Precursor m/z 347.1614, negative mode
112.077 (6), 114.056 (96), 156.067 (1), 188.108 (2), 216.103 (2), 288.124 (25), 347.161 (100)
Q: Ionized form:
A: [M-H]-
Q: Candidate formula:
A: C18H24N2O5
Q: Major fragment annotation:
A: 288.124 C16H18NO4-, 114.056 C5H8NO2-, 112.077 C6H10NO-
Q: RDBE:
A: 8
Q: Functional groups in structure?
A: carboxylic acid; amide; benzene ring; pyrrolidine
Q: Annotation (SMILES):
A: CCOc1ccccc1C(CC(=O)N1CCCC1C(=O)O)NC(C)=O
Q: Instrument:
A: Bruker timsTOF Pro 2
Q: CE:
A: 20/40/60 eV combined
Q: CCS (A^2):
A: 183.9
